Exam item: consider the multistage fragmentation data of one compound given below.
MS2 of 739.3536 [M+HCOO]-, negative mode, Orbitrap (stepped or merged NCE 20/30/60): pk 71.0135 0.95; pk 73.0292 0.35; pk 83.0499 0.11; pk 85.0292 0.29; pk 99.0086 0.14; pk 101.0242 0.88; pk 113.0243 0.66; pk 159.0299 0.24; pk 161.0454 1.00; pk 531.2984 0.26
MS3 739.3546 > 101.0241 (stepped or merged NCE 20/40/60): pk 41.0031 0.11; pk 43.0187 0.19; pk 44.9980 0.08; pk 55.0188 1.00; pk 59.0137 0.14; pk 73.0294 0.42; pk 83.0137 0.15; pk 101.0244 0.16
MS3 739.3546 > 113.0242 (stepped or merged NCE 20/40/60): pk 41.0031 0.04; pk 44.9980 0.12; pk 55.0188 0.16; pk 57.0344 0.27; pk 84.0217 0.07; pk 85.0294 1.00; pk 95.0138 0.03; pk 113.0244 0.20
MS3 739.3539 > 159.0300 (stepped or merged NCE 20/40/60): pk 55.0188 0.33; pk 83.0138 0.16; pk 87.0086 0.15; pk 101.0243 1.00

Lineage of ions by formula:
C37H55O15- -(C33H50O12)-> C4H5O3-
C37H55O15- -(C32H50O12)-> C5H5O3-
C37H55O15- -(C31H48O10)-> C6H7O5-
Formula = C36H54O13
Smiles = COC1CC(OC2CCC3(C=O)C(CCC4C3CCC3(C)C(C5=CC(=O)OC5)CCC43O)C2)OC(C)C1OC1OC(CO)C(O)C(O)C1O
Name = Boivinide c
Reported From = Strophanthus boivinii
